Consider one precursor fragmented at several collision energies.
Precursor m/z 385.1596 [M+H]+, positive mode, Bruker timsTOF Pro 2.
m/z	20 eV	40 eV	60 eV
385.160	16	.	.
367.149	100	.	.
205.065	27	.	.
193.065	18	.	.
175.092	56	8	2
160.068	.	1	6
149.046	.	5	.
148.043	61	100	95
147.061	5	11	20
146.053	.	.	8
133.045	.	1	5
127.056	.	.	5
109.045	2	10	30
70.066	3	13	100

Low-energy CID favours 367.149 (C18H24FN2O3S+), whereas high-energy CID favours 70.066 (C4H8N+).
Product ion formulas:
367.149 C18H24FN2O3S+; 175.092 C12H12F+; 148.043 C5H10NO2S+; 147.061 C10H8F+; 109.045 C7H6F+; 70.066 C4H8N+
Provide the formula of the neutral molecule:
C18H25FN2O4S
Best-matching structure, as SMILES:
CS(=O)(=O)N1CCCC1C(=O)N1CCC(O)(Cc2cccc(F)c2)CC1
